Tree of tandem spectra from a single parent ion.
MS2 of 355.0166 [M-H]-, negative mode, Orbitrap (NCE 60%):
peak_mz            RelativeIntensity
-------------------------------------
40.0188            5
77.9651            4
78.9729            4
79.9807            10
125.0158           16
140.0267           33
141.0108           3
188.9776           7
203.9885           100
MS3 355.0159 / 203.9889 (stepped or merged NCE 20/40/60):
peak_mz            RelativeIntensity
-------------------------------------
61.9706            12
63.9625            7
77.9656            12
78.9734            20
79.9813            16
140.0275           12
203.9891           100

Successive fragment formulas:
C14H12ClN2O5S-, minus C7H5NO3 gives C7H7ClNO2S-
Formula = C14H13ClN2O5S
Smiles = Cc1cc(Cl)ccc1S(=O)(=O)N1CCc2onc(C(=O)O)c2C1
